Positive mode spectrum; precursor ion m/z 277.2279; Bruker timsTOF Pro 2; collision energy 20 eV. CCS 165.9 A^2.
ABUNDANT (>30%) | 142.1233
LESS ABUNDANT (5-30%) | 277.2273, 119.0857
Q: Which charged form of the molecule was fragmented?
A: [M+H]+
Q: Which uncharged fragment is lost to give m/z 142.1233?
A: C9H13N
Q: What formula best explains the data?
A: C17H28N2O
Q: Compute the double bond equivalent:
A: 5
Q: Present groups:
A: alcohol; secondary amine; tertiary amine; benzene ring; piperidine
Q: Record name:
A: 2-[4-({[(4-ethylphenyl)methyl]amino}methyl)piperidin-1-yl]ethan-1-ol
Q: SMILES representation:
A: CCc1ccc(CNCC2CCN(CCO)CC2)cc1
